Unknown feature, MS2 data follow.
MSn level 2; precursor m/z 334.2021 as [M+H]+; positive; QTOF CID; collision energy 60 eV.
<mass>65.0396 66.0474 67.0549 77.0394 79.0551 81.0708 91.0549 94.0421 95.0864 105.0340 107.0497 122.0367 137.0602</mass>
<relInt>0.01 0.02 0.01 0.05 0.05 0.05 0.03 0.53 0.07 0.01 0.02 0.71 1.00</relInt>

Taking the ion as [M+H]+, the neutral mass is 334.2021 - 1.0073 = 333.1948 Da.
Even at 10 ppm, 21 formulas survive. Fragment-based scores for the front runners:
C12H27N7O2S +0.4 ppm, 100%
C19H27NO4 +2.4 ppm, 100%
C17H24FN5O -5.0 ppm, 100%
C13H28N5O3P +5.5 ppm, 100%
Rather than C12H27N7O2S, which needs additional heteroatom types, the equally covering C19H27NO4 is selected (+2.4 ppm, RDBE 7).
Diagnostic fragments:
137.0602 C8H9O2+, loss of C11H19NO2
122.0367 C7H6O2+, loss of C12H22NO2
95.0864 C7H11+, loss of C12H17NO4
94.0421 C6H6O+, loss of C13H22NO3
81.0708 C6H9+, loss of C13H19NO4
79.0551 C6H7+, loss of C13H21NO4
77.0394 C6H5+, loss of C13H23NO4; phenyl
Fragment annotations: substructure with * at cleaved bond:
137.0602 *Cc1ccc(O)c(OC)c1
122.0367 *c1ccc(O)c(OC)c1
95.0864 *CC1CCCCC1*
94.0421 *c1ccc(O)c(*)c1
Final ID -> COc1cc(CN(C(=O)CC2CCCCC2O)C2CC2)ccc1O | C19H27NO4
